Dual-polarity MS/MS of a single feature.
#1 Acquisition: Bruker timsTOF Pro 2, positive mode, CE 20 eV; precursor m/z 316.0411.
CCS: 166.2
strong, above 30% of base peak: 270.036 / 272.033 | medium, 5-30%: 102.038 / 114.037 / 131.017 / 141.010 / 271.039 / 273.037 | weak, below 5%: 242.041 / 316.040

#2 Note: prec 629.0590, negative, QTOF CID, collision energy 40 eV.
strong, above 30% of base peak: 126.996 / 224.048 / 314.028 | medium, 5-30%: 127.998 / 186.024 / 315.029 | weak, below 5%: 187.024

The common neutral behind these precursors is 315.0338 from 316.0411 as [M+H]+; 315.0331 from 629.0590 as [2M-H]-.
Anyone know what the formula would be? C13H14ClNO4S. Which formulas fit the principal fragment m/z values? from the [2M-H]- precursor, 224.048 C11H11ClNO2-, 186.024 C7H8NO3S-, 126.996 C6H4ClO-. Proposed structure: O=C(COc1ccccc1Cl)NC1(C(=O)O)CCSC1. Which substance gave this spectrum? 3-[2-(2-chlorophenoxy)acetamido]thiolane-3-carboxylic acid.
